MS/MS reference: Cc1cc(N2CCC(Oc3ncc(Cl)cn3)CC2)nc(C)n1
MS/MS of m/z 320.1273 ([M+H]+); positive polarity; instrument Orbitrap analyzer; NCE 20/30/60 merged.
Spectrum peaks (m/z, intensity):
w (up to 5%): 131.0004 [C4H4ClN2O+], 142.0862
m (5 to 30%): 107.0601 [C6H7N2+], 162.1024 [C9H12N3+]
s (over 30%): 136.0867 [C7H10N3+], 190.1338 [C11H16N3+], 320.1273 [C15H19ClN5O+]
